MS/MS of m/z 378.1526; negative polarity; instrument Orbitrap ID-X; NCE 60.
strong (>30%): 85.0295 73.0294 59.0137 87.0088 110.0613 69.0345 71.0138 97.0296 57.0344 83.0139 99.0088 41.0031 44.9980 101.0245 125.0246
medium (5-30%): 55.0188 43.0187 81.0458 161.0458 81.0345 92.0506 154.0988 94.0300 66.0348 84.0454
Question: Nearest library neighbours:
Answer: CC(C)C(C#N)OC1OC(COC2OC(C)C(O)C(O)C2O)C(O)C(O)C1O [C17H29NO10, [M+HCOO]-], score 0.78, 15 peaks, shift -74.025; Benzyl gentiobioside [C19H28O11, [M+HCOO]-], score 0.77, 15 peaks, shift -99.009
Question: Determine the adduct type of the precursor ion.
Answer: [M-H]-
Question: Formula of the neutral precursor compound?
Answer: C14H25N3O9
Question: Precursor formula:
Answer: C14H24N3O9-
Question: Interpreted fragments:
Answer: 110.0613 C6H8NO-, 97.0296 C5H5O2-, 87.0088 C3H3O3-, 85.0295 C4H5O2-, 73.0294 C3H5O2-, 71.0138 C3H3O2-, 69.0345 C4H5O-, 59.0137 C2H3O2-
Question: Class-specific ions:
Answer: 59.0137 = acetate or sugar cross-ring ion
Question: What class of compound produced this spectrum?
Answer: Carbohydrates and carbohydrate conjugates
Question: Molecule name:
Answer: Kasuminl
Question: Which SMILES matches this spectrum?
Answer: C1(OC2C(O)C(O)C(O)C(O)C2O)OC(C)C(N=C(N)C(=O)O)CC1N
Question: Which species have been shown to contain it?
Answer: Streptomyces kasugaensis, Streptomyces celluloflavus
